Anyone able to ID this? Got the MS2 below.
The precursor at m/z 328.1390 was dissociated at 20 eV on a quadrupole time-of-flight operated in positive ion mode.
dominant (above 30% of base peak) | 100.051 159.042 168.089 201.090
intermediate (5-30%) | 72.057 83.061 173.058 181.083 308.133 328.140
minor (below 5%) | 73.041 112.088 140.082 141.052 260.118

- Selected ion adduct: [M+H]+
- Precursor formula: C14H17F3N5O+
- Identify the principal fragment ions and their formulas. 308.133 C14H16F2N5O+; 201.090 C11H12F3+; 168.089 C6H10N5O+; 159.042 C8H6F3+
- Molecular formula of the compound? C14H16F3N5O
- What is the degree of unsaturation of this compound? 8
- Present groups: amide, benzene ring, trifluoromethyl
- Structural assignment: CC(C)(Cc1ccc(C(F)(F)F)cc1)NC(=O)Cn1cnnn1
- Molecule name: N-{2-methyl-1-[4-(trifluoromethyl)phenyl]propan-2-yl}-2-(1H-1,2,3,4-tetrazol-1-yl)acetamide
